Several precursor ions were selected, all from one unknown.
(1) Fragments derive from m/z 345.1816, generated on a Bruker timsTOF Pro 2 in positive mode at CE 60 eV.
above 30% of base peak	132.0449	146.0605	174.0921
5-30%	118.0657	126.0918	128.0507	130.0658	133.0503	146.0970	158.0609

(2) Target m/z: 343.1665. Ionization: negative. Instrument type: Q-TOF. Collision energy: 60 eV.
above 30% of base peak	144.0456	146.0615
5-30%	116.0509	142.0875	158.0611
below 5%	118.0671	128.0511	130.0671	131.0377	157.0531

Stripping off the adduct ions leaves 344.1743 from 345.1816 as [M+H]+, 344.1738 from 343.1665 as [M-H]-.
{"formula": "C19H24N2O4", "fragments": "from the [M+H]+ precursor, 174.0921 C11H12NO+; 158.0609 C10H8NO+; 146.0605 C9H8NO+; 132.0449 C8H6NO+; 128.0507 C9H6N+", "smiles": "C(=O)(O)CC1CCCN(C(=O)CCC2Cc3ccccc3NC2=O)C1"}
